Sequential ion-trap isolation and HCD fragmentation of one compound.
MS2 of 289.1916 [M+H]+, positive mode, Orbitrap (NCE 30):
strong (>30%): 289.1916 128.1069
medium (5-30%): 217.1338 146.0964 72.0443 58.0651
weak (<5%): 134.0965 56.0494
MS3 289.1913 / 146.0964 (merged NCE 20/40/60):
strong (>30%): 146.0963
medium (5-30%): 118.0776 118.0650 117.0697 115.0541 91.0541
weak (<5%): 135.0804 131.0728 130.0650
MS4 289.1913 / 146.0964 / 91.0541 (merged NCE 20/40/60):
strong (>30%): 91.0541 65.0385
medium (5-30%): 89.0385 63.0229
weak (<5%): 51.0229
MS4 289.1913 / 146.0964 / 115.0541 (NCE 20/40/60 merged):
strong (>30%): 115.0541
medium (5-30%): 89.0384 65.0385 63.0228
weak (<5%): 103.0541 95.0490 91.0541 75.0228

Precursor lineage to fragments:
C17H25N2O2+, minus C7H13NO2 gives C10H12N+, minus C3H5N gives C7H7+
C17H25N2O2+, minus C7H13NO2 gives C10H12N+, minus CH5N gives C9H7+
1. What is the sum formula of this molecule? C17H24N2O2
2. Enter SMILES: CC1(C)COCCN1CC(=O)Nc1ccc2c(c1)CCC2
